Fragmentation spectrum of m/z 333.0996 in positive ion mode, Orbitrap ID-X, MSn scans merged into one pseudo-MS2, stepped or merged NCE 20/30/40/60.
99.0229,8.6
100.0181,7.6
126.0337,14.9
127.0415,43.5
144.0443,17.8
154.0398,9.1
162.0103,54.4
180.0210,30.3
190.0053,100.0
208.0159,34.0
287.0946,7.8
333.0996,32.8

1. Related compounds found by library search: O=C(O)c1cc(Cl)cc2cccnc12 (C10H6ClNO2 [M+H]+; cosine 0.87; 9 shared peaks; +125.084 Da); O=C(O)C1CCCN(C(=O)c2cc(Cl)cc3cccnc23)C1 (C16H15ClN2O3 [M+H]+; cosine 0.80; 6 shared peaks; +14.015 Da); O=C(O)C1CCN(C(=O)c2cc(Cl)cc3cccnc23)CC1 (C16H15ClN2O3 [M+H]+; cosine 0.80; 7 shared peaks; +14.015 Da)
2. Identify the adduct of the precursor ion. [M+H]+
3. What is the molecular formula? C17H17ClN2O3
4. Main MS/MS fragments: 287.0946 C16H16ClN2O+, 190.0053 C10H5ClNO+, 162.0103 C9H5ClN+, 127.0415 C9H5N+, 126.0337 C9H4N+
5. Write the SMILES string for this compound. CC1(C(=O)O)CCCN(C(=O)c2ccc(Cl)c3cccnc23)C1
